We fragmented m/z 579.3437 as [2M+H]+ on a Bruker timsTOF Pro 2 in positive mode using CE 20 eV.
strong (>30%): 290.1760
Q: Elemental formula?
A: C17H23NO3
Q: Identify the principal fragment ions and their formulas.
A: 290.1760 C17H24NO3+
Q: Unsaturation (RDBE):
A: 7
